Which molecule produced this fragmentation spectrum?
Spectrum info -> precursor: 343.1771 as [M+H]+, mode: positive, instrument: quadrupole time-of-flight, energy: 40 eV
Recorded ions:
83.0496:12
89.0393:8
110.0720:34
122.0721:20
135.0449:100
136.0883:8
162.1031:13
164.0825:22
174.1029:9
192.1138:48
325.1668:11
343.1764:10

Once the [M+H]+ adduct is accounted for, M = 343.1771 - 1.0073 = 342.1698 Da.
formula_candidates=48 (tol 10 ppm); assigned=C18H22N4O3; error=+1.8 ppm; rdbe=10
Diagnostic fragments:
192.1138 C10H14N3O+, loss of C8H9NO2
164.0825 C8H10N3O+, loss of C10H13NO2
135.0449 C8H7O2+, loss of C10H16N4O
122.0721 C6H8N3+, loss of C12H15NO3
110.0720 C5H8N3+, loss of C13H15NO3
Cleavage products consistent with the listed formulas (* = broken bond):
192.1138 *C1CCOCC1Nc1ccnc(C)n1
164.0825 *COCC(*)Nc1ccnc(C)n1
135.0449 *C(=O)c1ccc(CO)cc1
122.0721 *C(*)Nc1ccnc(C)n1
The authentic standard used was 4-(hydroxymethyl)-N-[(3S,4S)-3-[(2-methylpyrimidin-4-yl)amino]oxan-4-yl]benzamide, C18H22N4O3, SMILES Cc1nccc(NC2COCCC2NC(=O)c2ccc(CO)cc2)n1.
